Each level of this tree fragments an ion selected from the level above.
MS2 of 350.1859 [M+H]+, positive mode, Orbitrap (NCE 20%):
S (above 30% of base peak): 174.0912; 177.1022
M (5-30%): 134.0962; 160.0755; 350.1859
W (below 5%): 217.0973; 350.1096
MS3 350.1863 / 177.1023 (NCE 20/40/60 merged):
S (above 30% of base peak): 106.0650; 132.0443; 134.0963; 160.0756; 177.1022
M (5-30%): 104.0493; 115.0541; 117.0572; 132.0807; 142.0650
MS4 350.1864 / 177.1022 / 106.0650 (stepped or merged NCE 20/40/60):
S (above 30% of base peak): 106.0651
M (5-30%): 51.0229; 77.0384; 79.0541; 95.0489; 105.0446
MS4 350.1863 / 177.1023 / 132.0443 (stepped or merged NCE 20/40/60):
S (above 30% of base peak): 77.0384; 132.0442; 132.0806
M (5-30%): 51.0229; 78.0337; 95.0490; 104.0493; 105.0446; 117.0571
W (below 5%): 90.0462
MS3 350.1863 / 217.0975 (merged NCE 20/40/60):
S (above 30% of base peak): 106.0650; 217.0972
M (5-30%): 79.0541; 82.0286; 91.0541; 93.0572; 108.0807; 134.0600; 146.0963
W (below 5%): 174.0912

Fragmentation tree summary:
C21H24N3O2+, minus C11H11NO gives C10H13N2O+, minus C3H5NO gives C7H8N+
C21H24N3O2+, minus C11H11NO gives C10H13N2O+, minus C2H7N gives C8H6NO+
C21H24N3O2+, minus C9H11N gives C12H13N2O2+
FORMULA: C21H23N3O2
SMILES: Cc1ccc(N2CC(NC(=O)N3CCCc4ccccc43)CC2=O)cc1
